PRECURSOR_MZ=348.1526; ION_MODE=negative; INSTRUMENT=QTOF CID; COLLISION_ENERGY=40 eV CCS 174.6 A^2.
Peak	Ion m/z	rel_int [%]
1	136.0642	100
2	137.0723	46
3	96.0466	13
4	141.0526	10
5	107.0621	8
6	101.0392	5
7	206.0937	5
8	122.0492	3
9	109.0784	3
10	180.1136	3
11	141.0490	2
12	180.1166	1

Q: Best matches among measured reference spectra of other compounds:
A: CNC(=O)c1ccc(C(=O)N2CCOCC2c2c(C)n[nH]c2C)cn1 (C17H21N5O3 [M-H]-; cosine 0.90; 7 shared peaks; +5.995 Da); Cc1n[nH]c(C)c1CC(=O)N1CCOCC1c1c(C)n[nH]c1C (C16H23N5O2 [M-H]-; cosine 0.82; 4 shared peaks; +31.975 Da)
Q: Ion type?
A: [M-H]-
Q: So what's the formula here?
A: C18H21F2N3O2
Q: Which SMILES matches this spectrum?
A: Cc1n[nH]c(C)c1C1COCCN1C(=O)Cc1cccc(C(F)F)c1
